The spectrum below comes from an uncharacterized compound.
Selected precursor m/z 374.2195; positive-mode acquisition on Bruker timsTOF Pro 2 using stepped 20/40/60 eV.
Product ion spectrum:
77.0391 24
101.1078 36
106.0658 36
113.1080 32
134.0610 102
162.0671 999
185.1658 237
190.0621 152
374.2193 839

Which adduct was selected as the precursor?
[M+H]+
What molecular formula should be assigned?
C19H27N5O3
Translate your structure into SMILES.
Cc1[nH]c2ccnn2c(=O)c1CC(=O)N1CCN(C2CCOCC2)CC1C
